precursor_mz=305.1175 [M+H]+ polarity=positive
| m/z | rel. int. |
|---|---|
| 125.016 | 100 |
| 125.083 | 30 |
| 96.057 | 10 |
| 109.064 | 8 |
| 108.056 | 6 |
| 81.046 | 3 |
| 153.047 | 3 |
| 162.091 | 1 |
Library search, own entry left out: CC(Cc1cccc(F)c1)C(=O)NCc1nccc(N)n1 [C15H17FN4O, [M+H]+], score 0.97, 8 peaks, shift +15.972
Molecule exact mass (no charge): 304.1091
Possible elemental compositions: C9H21FN2O6S (-0.7 ppm), C15H17ClN4O (+3.7 ppm), C13H13FN6O2 (+6.0 ppm), C12H21ClN4OS (-7.4 ppm), C13H21O6P (+8.7 ppm); 50 CHNOPSFCl formulas within 10 ppm
So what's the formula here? C15H17ClN4O
Annotate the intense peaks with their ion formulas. 125.083 C5H9N4+, 125.016 C7H6Cl+, 108.056 C5H6N3+, 96.057 C4H6N3+, 81.046 C4H5N2+
Substructure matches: amide; benzene ring; pyrimidine; aryl chloride
Tentative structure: CC(Cc1ccccc1Cl)C(=O)NCc1nccc(N)n1
MS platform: Bruker timsTOF Pro 2
Energy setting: 40 eV
Collision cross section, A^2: 166.5
